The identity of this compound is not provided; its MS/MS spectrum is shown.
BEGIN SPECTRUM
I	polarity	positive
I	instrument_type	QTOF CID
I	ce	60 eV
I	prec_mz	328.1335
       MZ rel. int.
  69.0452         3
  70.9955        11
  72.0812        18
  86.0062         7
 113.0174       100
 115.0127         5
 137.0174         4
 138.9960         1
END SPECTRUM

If [M+H]+ is correct, the neutral compound is 328.1335 - 1.0073 = 327.1262 Da.
The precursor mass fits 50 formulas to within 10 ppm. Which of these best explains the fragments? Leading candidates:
C9H16F3N7O3 -1.4 ppm, 100%
C12H15F2N7O2 +2.1 ppm, 100%
C14H21N3O4S +2.9 ppm, 100%
In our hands C14H21N3O4S and C9H16F3N7O3 covered the product ions equally; we went with C14H21N3O4S (+2.9 ppm, RDBE 6).
Taking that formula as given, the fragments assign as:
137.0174 C6H5N2S+, loss of C8H17NO4
113.0174 C4H5N2S+, loss of C10H17NO4
86.0062 C3H4NS+, loss of C11H18N2O4
72.0812 C4H10N+, loss of C10H12N2O4S; valine immonium
69.0452 C3H5N2+, loss of C11H17NO4S
These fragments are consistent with ethyl 2-[2-(2-acetamido-3-methylbutanamido)-1,3-thiazol-4-yl]acetate, C14H21N3O4S (CCOC(=O)Cc1csc(NC(=O)C(NC(C)=O)C(C)C)n1).
Similar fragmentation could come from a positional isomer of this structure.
